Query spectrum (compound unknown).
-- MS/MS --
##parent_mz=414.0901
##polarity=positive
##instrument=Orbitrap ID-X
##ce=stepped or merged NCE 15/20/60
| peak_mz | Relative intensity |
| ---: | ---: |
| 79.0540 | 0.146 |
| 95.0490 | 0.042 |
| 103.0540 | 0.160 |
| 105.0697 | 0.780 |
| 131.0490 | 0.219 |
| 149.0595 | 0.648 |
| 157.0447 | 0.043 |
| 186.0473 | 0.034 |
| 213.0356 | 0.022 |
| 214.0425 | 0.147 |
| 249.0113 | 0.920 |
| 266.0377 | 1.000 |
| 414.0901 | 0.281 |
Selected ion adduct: [M+H]+. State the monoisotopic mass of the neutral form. 413.0830. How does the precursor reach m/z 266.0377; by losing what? C9H8O2. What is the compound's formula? C22H17ClFNO4. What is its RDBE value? 14. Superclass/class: Benzenoids > Benzene and substituted derivatives > Benzoic acids and derivatives. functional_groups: carboxylic acid, amide, benzene ring, aryl fluoride, aryl chloride. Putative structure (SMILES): CC(NC(=O)c1cc(Cl)ccc1Oc1ccc(F)cc1)c1ccc(C(=O)O)cc1.
